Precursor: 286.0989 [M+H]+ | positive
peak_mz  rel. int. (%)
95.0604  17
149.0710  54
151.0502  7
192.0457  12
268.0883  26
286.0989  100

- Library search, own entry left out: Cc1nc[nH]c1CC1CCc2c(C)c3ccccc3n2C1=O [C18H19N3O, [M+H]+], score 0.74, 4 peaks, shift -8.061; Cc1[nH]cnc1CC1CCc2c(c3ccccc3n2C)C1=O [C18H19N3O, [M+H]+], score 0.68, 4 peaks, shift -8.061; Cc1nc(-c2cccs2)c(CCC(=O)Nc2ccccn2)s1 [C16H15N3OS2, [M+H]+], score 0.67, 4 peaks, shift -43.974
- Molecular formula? C15H12FN3O2
- Label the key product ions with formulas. 268.0883 C15H11FN3O+, 149.0710 C8H9N2O+, 95.0604 C5H7N2+
- Output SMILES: O=C(Nc1cccnc1)C1CC(c2ccc(F)cc2)=NO1
- Instrument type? Orbitrap ID-X
- Which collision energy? 20% (normalized)
